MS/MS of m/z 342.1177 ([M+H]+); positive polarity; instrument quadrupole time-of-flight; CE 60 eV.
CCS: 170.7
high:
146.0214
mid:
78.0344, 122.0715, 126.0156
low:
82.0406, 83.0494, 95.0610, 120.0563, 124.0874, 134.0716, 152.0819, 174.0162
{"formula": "C14H14F3N5O2", "smiles": "c1ccnc(C(=O)NCC2CCOC2c2ncn[nH]2)c1C(F)(F)F"}
